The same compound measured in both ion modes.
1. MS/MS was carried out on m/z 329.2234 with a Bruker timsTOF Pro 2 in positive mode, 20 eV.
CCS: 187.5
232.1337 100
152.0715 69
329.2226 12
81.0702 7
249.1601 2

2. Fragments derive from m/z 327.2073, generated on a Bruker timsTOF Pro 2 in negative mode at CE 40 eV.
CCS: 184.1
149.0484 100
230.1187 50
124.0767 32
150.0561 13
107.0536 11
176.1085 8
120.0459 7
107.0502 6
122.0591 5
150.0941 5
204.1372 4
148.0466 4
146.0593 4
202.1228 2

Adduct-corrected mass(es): 328.2161 from 329.2234 as [M+H]+, 328.2146 from 327.2073 as [M-H]-.
Question: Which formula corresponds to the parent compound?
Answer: C20H28N2O2
Question: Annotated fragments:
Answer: from the [M-H]- precursor, 230.1187 C14H16NO2-; 176.1085 C11H14NO-; 150.0561 C8H8NO2-; 149.0484 C8H7NO2-; 124.0767 C7H10NO-
Question: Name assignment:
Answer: (1R,2S)-N1,N2-bis(cyclohex-2-en-1-yl)cyclohex-4-ene-1,2-dicarboxamide
Question: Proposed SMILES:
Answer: C1C=CC(NC(=O)C2CC=CCC2C(=O)NC2C=CCCC2)CC1
